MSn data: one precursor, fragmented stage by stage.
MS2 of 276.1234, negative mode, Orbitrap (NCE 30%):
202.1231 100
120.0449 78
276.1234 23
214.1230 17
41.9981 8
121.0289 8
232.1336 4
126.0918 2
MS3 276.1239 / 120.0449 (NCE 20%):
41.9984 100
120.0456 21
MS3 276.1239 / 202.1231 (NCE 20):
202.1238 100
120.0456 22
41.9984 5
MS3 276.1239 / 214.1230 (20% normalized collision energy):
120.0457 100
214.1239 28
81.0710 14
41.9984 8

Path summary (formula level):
C15H18NO4-, minus C8H12O3 gives C7H6NO-
C15H18NO4-, minus C2H2O3 gives C13H16NO-
C15H18NO4-, minus CH2O3 gives C14H16NO-
Adduct: [M-H]-
Formula: C15H19NO4
Smiles: O=C(O)c1ccc(C(=O)N2CCCC2CCCO)cc1
